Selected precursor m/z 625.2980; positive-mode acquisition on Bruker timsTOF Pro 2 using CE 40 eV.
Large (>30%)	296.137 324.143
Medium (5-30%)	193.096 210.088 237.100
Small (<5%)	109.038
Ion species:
[2M+Na]+
So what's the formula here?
C15H19N5O2
Top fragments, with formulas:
324.143 C15H19N5NaO2+; 210.088 C12H13NNaO+
Enter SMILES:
O=C(NC1(c2nnn(CCO)n2)CCCC1)c1ccccc1
